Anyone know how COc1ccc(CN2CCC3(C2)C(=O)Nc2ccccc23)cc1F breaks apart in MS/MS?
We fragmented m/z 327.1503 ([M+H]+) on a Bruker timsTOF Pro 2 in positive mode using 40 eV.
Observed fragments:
S (above 30% of base peak):
139.056
M (5-30%):
196.076 105.035
